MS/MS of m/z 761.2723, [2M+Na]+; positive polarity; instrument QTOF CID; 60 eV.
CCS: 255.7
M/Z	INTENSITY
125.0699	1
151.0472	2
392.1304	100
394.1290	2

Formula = C16H18F3N5O2
Smiles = CC(=O)NCCNC(=O)NCc1ccc(-n2ccc(C(F)(F)F)n2)cc1
